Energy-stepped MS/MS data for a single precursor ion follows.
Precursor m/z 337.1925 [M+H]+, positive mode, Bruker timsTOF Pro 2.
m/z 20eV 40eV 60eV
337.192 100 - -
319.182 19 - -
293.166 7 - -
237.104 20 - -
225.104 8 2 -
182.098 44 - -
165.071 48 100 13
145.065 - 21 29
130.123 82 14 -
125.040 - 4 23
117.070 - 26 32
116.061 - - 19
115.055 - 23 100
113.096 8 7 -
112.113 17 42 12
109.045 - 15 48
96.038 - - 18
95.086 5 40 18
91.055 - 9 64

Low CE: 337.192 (C18H26FN2O3+) most intense. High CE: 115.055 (C9H7+) most intense.
Fragments: 319.182 C18H24FN2O2+, 237.104 C12H14FN2O2+, 182.098 C10H13FNO+, 165.071 C10H10FO+, 145.065 C10H9O+, 130.123 C7H16NO+, 125.040 C7H6FO+, 117.070 C9H9+
Formula: C18H25FN2O3
Smiles: CC1CC(CNC(=O)NCc2cccc(OC3CC3)c2F)C(C)O1
Name: 1-[(3-cyclopropoxy-2-fluorophenyl)methyl]-3-[(2,5-dimethyloxolan-3-yl)methyl]urea
